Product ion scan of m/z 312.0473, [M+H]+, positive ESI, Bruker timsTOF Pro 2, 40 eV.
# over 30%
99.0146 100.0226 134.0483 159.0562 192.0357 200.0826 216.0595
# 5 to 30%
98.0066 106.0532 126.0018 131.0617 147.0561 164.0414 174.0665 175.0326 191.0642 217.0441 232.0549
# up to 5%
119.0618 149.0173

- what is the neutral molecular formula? C12H13N3O3S2
- Identify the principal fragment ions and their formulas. 216.0595 C11H10N3S+, 134.0483 C7H6N2O+, 126.0018 C5H4NOS+, 100.0226 C4H6NS+, 99.0146 C4H5NS+
- If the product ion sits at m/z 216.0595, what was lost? CH4O3S
- SMILES: n1cc(C(=O)Nc2ccccc2NS(C)(=O)=O)sc1C
